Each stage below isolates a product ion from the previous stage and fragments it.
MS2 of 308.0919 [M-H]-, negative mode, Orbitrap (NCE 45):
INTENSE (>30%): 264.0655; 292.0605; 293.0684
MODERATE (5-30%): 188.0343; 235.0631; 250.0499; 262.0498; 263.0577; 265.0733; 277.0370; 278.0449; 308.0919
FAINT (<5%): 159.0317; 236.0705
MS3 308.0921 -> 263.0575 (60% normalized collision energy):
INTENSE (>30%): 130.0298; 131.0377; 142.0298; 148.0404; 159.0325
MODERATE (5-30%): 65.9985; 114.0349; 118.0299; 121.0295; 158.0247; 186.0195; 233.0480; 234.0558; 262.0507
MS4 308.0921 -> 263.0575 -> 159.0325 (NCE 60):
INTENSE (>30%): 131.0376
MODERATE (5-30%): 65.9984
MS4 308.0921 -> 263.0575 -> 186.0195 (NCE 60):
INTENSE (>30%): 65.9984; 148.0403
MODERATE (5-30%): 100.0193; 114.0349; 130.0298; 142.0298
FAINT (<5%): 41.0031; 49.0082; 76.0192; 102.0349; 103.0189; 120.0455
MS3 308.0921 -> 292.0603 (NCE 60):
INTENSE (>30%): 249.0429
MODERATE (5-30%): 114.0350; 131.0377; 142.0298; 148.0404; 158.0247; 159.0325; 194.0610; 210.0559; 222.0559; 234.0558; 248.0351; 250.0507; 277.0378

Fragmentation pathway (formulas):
C18H14NO4- -(C2H5O)-> C16H9NO3- -(C7H4O)-> C9H5NO2-
C18H14NO4- -(C2H5O)-> C16H9NO3- -(C6H5)-> C10H4NO3-
C18H14NO4- -(CH4)-> C17H10NO4-
Give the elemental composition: C18H15NO4. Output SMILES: COc1cc(OC)c2c(=O)c(C(=O)c3ccccc3)c[nH]c2c1.
